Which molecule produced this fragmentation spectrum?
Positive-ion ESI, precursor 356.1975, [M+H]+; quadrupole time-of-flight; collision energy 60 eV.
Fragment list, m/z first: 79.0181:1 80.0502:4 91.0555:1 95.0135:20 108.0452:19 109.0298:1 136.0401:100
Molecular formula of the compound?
C20H25N3O3
Write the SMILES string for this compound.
CN(CC1OCCN(C)C1c1ccccc1)C(=O)c1ccc(=O)n(C)c1
